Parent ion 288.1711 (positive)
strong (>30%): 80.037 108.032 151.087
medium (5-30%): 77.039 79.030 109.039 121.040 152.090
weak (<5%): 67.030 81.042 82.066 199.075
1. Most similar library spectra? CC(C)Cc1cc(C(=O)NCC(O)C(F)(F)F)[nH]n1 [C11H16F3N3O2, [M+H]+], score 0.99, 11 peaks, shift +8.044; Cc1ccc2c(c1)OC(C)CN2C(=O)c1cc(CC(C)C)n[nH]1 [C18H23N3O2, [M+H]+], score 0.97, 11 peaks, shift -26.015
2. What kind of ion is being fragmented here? [M+H]+
3. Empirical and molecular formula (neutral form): C16H21N3O2
4. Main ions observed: 151.087 C8H11N2O+, 108.032 C5H4N2O+, 80.037 C4H4N2+, 79.030 C4H3N2+, 77.039 C6H5+
5. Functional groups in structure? amide; benzene ring; pyrazole
6. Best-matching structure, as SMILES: CCOc1ccc(NC(=O)c2cc(CC(C)C)n[nH]2)cc1
7. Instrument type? Bruker timsTOF Pro 2
8. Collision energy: 60 eV
9. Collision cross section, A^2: 177.6
